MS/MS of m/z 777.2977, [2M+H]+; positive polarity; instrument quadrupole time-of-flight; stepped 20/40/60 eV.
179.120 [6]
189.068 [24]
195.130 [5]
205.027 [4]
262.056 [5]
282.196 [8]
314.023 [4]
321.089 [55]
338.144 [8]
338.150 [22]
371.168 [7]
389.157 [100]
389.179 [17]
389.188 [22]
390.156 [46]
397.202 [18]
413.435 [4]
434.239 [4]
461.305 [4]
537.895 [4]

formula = C20H24N2O4S
smiles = CS(=O)(=O)c1cccc(Oc2ncccc2CNC2COC3(CCC3)C2)c1
